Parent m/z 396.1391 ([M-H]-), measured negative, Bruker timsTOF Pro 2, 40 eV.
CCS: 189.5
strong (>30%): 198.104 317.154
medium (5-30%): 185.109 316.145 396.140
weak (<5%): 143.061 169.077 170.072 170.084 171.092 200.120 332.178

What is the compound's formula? C21H23N3O3S
Name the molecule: 2-{1-[3-(methanesulfonylmethyl)benzoyl]piperidin-3-yl}-1H-1,3-benzodiazole
Proposed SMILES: CS(=O)(=O)Cc1cccc(C(=O)N2CCCC(c3nc4ccccc4[nH]3)C2)c1
